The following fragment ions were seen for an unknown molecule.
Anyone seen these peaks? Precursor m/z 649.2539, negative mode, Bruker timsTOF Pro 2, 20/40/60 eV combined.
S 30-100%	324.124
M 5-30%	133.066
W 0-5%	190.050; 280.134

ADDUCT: [2M-H]-
FORMULA: C19H19NO4
SMILES: O=C(O)c1cccc(CCNC(=O)C2CCOc3ccccc32)c1
